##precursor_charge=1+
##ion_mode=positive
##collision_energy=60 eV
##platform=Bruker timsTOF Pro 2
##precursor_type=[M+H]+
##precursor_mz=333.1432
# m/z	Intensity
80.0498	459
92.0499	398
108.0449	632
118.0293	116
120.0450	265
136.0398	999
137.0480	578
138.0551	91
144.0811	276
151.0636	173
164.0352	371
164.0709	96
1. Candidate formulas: C15H22F2N2O2S (-3.3 ppm), C15H19F3N2O3 (+3.5 ppm), C13H24N4O2S2 (+5.6 ppm), C11H26Cl2N4O3 (-6.8 ppm); 62 CHNOPSFCl formulas within 10 ppm
2. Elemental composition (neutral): C15H19F3N2O3
3. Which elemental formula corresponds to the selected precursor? C15H20F3N2O3+
4. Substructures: carboxylic acid, amide, pyridine, trifluoromethyl
5. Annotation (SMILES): Cc1ncc(C(=O)O)cc1C(=O)NC(CC(C)(C)C)C(F)(F)F
